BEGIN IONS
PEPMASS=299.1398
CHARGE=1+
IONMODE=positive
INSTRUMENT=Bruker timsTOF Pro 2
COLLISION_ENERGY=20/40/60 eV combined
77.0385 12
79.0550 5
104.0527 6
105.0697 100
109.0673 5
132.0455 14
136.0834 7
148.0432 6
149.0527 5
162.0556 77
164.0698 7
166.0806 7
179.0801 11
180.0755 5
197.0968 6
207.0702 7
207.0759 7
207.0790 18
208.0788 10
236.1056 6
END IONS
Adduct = [M+H]+
Neutral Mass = 298.1317
Precursor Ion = C17H19N2O3+
Formula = C17H18N2O3
Rdbe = 10
Smiles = COc1ccc(NC(=O)C(=O)NCc2ccc(C)cc2)cc1
